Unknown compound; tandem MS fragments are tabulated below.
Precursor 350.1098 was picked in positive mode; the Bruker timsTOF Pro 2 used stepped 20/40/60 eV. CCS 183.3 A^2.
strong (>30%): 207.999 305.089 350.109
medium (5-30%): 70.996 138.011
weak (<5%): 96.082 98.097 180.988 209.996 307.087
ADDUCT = [M+H]+
FORMULA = C17H20ClN3OS
SMILES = CC1(C(N)=O)CCCCN1Cc1csc(-c2ccc(Cl)cc2)n1
